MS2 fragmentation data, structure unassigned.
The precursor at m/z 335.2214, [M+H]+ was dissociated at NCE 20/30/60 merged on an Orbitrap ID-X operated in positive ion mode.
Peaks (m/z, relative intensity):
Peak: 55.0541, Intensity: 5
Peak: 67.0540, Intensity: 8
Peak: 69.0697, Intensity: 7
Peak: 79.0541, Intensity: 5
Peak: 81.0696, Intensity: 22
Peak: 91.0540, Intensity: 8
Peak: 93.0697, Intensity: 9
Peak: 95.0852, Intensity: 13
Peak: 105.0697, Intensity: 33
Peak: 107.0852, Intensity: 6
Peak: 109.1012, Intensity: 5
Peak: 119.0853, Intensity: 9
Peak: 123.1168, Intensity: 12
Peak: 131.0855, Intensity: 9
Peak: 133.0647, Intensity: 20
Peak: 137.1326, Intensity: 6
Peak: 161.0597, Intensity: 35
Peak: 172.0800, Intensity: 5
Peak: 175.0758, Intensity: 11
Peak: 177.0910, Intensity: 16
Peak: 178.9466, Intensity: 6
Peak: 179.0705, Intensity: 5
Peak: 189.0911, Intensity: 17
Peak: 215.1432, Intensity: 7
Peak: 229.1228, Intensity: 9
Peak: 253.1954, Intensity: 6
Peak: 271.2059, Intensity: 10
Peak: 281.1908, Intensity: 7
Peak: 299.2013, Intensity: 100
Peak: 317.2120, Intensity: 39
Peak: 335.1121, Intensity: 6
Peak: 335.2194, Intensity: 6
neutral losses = H2O (water) to 317.2120; H4O2 (two waters) to 299.2013
formula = C20H30O4
class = Naphthofurans
smiles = CC1C2=CC(=O)OC2(O)CC2C1CCC1C(C)(C)CCC(O)C21C
